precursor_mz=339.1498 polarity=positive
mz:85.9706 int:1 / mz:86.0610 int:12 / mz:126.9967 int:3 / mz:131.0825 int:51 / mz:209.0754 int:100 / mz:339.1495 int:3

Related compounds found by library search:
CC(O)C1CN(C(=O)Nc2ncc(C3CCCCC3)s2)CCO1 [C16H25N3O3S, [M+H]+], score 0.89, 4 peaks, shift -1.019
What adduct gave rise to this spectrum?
[M+H]+
MONOISOTOPIC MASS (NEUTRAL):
338.1413
Which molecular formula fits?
C15H22N4O3S
What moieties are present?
amide, urea, morpholine, thiazole
Molecular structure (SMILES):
NC(=O)C1CN(C(=O)Nc2ncc(C3CCCCC3)s2)CCO1
Which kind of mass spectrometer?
Bruker timsTOF Pro 2
Which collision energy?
stepped 20/40/60 eV
CCS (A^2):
180.9
